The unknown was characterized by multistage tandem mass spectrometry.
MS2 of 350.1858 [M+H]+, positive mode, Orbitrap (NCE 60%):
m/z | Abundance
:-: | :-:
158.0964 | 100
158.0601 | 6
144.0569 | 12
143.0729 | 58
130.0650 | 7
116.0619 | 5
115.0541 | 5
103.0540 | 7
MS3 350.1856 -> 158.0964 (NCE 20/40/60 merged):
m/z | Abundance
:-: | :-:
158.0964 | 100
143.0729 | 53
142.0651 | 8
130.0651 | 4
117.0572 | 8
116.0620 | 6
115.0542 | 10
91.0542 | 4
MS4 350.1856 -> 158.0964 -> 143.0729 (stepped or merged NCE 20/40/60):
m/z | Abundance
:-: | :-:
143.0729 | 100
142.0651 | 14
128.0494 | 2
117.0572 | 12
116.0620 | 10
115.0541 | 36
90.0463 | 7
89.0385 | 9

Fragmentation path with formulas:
C21H24N3O2+ -(C10H12N2O2)-> C11H12N+ -(CH3)-> C10H9N+
{"formula": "C21H23N3O2", "class": "Organoheterocyclic compounds > Indoles and derivatives > Tryptamines and derivatives", "smiles": "Cc1[nH]c2ccccc2c1CCNCc1ccc(C=CC(=O)NO)cc1", "name": "Panobinostat"}
